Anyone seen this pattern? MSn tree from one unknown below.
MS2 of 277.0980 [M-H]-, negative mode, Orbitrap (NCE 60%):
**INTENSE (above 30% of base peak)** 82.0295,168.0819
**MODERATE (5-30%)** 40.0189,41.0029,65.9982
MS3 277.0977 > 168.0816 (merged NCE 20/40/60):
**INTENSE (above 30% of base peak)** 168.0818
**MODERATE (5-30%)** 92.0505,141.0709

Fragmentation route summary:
C17H13N2O2- -(C5H3NO2)-> C12H10N-
{"formula": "C17H14N2O2", "smiles": "c1ccccc1-c1ccc(NC(=O)C(C#N)=C(C)O)cc1", "name": "hDHODH-IN-1"}
